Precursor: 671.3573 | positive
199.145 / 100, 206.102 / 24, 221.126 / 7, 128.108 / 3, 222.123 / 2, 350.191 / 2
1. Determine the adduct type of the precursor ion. [2M+Na]+
2. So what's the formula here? C17H25FN2O3
3. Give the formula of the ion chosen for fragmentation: C34H50F2N4NaO6+
4. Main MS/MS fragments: 221.126 C10H18N2NaO2+; 199.145 C10H19N2O2+; 128.108 C7H14NO+
5. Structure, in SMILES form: COC1CC(CN(C)C(=O)COc2cc(C)ccc2F)N(C)C1
6. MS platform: Bruker timsTOF Pro 2
7. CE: 60 eV
8. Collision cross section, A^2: 246.8
